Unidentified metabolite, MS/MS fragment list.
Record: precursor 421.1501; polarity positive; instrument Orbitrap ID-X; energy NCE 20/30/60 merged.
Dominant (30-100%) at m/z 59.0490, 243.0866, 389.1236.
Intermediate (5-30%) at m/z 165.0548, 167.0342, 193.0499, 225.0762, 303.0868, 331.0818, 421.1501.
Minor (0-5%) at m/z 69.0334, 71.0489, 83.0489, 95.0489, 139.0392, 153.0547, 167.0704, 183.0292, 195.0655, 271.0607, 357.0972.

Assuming [M+H]+, subtracting the adduct gives 421.1501 - 1.0073 = 420.1428 Da for the neutral.
The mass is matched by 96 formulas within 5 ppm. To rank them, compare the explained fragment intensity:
C18H24F3N2O4P +0.6 ppm, 100%
C16H21N8O4P +1.2 ppm, 100%
C17H20F4N4O4 +1.8 ppm, 100%
C21H24O9 +1.9 ppm, 99%
Fragment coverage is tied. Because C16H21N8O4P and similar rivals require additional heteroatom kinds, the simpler C21H24O9 is chosen (+1.9 ppm; RDBE 10).
Top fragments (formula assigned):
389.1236 C20H21O8+, loss of methanol (CH4O)
331.0818 C17H15O7+, loss of C4H10O2
303.0868 C16H15O6+, loss of C5H10O3
225.0762 C11H13O5+, loss of C10H12O4
193.0499 C10H9O4+, loss of C11H16O5
167.0342 C8H7O4+, loss of C13H18O5
59.0490 C3H7O+, loss of C18H18O8
Fragment-to-structure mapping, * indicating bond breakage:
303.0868 *Cc1occ(C(=O)c2c(*)cc(OC)cc2OC)c(=O)c1OC
225.0762 *C(=O)c1coc(CC(C)OC)c(OC)c1=O
193.0499 *c1c(OC)cc(OC)cc1C(=O)OC
167.0342 *Cc1occ(C(*)=O)c(=O)c1OC
The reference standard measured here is methyl 3,5-dimethoxy-2-[5-methoxy-6-(2-methoxypropyl)-4-oxopyran-3-carbonyl]benzoate, C21H24O9, COC(=O)c1cc(OC)cc(OC)c1C(=O)c1coc(CC(C)OC)c(OC)c1=O.
